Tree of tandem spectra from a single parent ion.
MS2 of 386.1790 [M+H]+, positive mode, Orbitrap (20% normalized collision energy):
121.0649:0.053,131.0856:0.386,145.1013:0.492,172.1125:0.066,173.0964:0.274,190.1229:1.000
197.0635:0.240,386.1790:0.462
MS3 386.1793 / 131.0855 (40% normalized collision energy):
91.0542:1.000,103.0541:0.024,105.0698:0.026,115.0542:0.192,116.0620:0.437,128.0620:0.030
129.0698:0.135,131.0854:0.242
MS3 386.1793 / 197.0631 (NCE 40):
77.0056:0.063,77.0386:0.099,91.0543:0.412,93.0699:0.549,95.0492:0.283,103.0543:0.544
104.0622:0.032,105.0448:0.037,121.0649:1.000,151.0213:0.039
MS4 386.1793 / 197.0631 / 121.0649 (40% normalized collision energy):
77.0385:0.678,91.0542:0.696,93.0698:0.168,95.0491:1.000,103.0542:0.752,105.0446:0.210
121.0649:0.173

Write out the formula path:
C22H28NO3S+, minus C12H17NO3S gives C10H11+
C22H28NO3S+, minus C12H15NO gives C10H13O2S+
- Candidate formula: C22H27NO3S
- In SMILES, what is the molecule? CCS(=O)(=O)c1ccc(C(C)NC(=O)C2(c3cccc(C)c3)CCC2)cc1
